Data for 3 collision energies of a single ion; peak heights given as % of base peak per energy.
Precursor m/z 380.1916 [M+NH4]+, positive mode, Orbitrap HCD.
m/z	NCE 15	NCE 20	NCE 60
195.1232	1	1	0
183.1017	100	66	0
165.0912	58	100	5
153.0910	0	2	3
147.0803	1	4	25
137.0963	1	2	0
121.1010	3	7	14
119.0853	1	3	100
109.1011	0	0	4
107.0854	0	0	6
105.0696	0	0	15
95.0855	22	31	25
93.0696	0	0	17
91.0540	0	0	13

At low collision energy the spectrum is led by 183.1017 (C10H15O3+); at high energy, 119.0853 (C9H11+) takes over.
Major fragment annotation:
183.1017 C10H15O3+, 165.0912 C10H13O2+, 147.0803 C10H11O+, 121.1010 C9H13+, 119.0853 C9H11+, 105.0696 C8H9+, 95.0855 C7H11+, 93.0696 C7H9+
Chemical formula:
C16H26O9
Is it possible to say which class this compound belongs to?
Lipids and lipid-like molecules > Prenol lipids > Terpene glycosides
Putative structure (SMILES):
CC1=C(COC2OC(CO)C(O)C(O)C2O)C(C(CO)C(=O)O)CC1
